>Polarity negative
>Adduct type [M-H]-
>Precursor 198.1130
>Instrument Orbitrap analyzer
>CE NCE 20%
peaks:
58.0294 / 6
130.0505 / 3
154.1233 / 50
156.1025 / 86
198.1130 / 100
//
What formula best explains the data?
C10H17NO3
What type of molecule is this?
Organic acids and derivatives / Carboxylic acids and derivatives
Canonical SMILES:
CC(=O)NC1(C(=O)O)CCC(C)CC1
